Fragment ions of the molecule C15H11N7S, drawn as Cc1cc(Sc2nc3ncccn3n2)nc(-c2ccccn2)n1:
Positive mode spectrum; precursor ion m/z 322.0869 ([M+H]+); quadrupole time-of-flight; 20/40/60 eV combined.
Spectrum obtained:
strong (>30%): 263.1043 322.0875 [C15H12N7S+]
medium (5-30%): 105.0457 119.0484 159.0802 203.0516 [C10H9N3S+]
Ion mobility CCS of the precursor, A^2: 256.5
